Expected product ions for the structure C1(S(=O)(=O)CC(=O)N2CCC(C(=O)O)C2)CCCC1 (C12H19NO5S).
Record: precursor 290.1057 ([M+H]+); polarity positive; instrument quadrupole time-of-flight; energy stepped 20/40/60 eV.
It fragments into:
**ABUNDANT (over 30%)** 98.061 [C5H8NO+]	140.071 [C7H10NO2+]	158.082 [C7H12NO3+]	290.107 [C12H20NO5S+]
**LESS ABUNDANT (5 to 30%)** 112.077 [C6H10NO+]	114.056 [C5H8NO2+]	116.071 [C5H10NO2+]	142.051 [C6H8NO3+]	157.075 [C7H11NO3+]	204.033 [C7H10NO4S+]	222.044 [C7H12NO5S+]	272.096 [C12H18NO4S+]
CCS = 162.9
